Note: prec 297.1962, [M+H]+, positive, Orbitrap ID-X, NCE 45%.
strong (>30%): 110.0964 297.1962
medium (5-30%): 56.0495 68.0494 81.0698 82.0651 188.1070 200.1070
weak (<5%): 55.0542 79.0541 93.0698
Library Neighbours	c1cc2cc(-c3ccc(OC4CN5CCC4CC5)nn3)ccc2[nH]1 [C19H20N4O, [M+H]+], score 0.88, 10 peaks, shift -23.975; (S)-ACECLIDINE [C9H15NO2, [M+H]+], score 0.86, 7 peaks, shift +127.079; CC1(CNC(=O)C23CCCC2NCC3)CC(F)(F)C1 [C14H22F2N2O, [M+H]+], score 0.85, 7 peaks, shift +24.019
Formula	C19H24N2O
Fragments	188.1070 C12H14NO+; 110.0964 C7H12N+; 82.0651 C5H8N+; 81.0698 C6H9+; 56.0495 C3H6N+
Smiles	O=C1c2cccc3c2C(CCC3)CN1C1CN2CCC1CC2
Name	Palonosetron
